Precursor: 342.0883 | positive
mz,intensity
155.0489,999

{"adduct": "[M+H]+", "formula": "C19H16ClNO3", "precursor_ion": "C19H17ClNO3+", "groups": "amide; methoxy; benzene ring; aryl chloride", "smiles": "COc1cc(OC)c(NC(=O)c2cccc3ccccc23)cc1Cl", "instrument": "Orbitrap ID-X", "collision_energy": "NCE 30"}
